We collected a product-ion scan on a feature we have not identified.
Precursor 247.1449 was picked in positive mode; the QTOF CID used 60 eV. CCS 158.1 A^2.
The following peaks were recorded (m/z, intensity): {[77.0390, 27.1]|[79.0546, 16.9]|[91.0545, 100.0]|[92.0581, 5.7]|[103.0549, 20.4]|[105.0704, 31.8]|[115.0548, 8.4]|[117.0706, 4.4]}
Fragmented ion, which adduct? [M+H]+. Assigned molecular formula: C14H18N2O2. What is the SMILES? Cc1cc(CNC(CCO)c2ccccc2)no1. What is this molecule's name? 3-{[(5-methyl-1,2-oxazol-3-yl)methyl]amino}-3-phenylpropan-1-ol.
